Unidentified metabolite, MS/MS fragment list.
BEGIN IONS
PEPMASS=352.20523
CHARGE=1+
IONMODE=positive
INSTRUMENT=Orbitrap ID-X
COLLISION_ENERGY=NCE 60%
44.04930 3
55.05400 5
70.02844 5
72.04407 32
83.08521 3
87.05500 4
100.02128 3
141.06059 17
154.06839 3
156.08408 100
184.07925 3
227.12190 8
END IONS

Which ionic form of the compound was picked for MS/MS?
[M+H]+
Formula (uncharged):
C18H29N3O2S
Proposed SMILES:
CC(C)(C)c1csc(C2CN(C(=O)NC3CCCCC3)CCO2)n1
